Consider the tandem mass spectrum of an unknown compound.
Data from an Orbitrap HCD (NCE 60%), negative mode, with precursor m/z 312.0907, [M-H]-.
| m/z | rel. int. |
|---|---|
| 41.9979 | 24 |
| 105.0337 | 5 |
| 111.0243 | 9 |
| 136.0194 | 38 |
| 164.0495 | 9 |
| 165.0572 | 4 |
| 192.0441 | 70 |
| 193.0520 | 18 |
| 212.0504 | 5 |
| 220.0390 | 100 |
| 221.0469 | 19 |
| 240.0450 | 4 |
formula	C15H12FN5O2
smiles	COc1ccc(C(=O)Nc2cccc(-c3nn[nH]n3)c2)c(F)c1
